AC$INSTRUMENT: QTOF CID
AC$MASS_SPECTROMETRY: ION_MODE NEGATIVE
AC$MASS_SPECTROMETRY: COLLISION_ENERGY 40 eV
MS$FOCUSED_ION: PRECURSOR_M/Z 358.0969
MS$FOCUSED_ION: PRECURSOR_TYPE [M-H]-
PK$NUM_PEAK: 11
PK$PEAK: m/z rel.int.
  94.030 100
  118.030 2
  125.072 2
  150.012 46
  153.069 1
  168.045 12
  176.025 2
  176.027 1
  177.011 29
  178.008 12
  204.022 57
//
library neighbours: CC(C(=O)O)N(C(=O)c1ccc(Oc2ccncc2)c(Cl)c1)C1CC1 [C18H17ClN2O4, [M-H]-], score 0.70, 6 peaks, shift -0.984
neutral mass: 359.1037
formula: C18H18ClN3O3
fragments: 204.022 C11H7ClNO-; 178.008 C9H5ClNO-; 177.011 C10H6ClO-; 168.045 C11H6NO-; 150.012 C8H5ClN-; 94.030 C5H4NO-
smiles: O=C1CCCC(CNC(=O)c2ccc(Oc3ccncc3)c(Cl)c2)N1
